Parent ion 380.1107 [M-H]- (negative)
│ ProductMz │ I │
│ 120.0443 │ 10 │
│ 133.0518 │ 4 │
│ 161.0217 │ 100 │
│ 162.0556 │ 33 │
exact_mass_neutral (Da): 381.1188. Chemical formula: C19H18F3NO4. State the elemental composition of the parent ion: C19H17F3NO4-. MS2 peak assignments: 162.0556 C9H8NO2-, 161.0217 C7H4F3O-, 120.0443 C7H6NO-. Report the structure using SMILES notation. c12cc(OCC(O)COc3ccccc3C(F)(F)F)ccc1CCC(=O)N2. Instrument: Bruker timsTOF Pro 2. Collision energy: 40 eV. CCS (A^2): 181.5.
